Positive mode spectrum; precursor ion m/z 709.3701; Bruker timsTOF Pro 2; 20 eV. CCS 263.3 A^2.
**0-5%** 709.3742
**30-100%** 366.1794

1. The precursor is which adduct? [2M+Na]+
2. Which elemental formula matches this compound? C19H25N3O3
